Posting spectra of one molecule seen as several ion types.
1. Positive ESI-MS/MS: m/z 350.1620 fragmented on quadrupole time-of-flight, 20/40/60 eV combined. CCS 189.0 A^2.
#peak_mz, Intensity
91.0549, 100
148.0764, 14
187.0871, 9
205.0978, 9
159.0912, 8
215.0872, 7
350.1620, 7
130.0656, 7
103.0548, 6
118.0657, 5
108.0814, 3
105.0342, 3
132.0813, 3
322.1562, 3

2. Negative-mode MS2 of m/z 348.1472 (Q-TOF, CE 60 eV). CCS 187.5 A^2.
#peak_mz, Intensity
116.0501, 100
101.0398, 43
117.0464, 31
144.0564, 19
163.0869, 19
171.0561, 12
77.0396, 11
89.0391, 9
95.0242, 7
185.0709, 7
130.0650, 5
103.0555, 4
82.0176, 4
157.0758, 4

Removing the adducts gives 349.1547 from 350.1620 as [M+H]+, 349.1545 from 348.1472 as [M-H]-.
Give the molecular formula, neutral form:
C19H19N5O2
Q: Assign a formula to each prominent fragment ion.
from the [M+H]+ precursor, 205.0978 C11H13N2O2+; 187.0871 C11H11N2O+; 159.0912 C10H11N2+; 148.0764 C9H10NO+; 91.0549 C7H7+
Compound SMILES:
O=C(CNC(=O)Cn1cc(-c2ccccc2)nn1)NCc1ccccc1
Name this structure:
N-benzyl-2-[2-(4-phenyl-1H-1,2,3-triazol-1-yl)acetamido]acetamide
